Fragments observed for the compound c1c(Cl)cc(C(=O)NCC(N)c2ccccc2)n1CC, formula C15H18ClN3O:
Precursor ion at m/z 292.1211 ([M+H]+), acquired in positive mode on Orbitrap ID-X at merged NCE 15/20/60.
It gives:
156.0210 (int. 100)
275.0947 (int. 25)
127.9896 (int. 19)
93.0571 (int. 11)
128.0260 (int. 9)
65.0384 (int. 4)
138.0105 (int. 4)
90.0103 (int. 4)
82.0285 (int. 3)
101.0151 (int. 3)
92.0493 (int. 2)
110.0599 (int. 2)
